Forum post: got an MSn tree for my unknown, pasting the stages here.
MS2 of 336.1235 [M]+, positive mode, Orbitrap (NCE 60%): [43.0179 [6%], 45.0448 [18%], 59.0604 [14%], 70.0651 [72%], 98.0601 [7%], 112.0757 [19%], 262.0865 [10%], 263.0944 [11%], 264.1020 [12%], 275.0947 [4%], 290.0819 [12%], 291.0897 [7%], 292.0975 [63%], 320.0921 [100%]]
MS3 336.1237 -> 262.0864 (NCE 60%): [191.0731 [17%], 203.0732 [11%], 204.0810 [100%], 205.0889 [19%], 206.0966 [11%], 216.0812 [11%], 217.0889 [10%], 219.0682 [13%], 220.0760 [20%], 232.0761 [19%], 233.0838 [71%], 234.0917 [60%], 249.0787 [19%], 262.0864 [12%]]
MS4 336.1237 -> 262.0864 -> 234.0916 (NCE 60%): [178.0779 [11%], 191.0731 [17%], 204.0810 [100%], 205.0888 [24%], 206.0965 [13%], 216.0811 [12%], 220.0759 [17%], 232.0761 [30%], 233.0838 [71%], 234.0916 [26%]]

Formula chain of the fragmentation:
C20H18NO4+ -(C3H6O2)-> C17H12NO2+ -(CO)-> C16H12NO+
Formula: C20H18NO4+
Class: Alkaloids and derivatives > Protoberberine alkaloids and derivatives
Np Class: Alkaloids; Tyrosine alkaloids; Protoberberine alkaloids
Smiles: c12cc3ccc4c(c3c[n+]1CCc1cc(OC)c(OC)cc1-2)OCO4
Name: Epiberberine
Main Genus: Coptis
